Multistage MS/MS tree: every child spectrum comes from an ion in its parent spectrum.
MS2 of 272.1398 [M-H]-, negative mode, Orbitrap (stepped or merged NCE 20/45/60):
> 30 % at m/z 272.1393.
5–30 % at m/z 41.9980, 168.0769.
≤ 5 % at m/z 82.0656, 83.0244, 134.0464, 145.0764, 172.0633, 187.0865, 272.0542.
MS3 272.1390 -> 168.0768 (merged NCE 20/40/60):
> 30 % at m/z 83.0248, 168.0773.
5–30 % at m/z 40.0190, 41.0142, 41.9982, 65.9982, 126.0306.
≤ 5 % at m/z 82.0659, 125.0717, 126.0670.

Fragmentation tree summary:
C15H18N3O2- -(C8H8)-> C7H10N3O2-
Q: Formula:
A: C15H19N3O2
Q: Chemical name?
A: Mavacamten
Q: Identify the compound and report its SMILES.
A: CC(Nc1cc(=O)n(C(C)C)c(=O)[nH]1)c1ccccc1
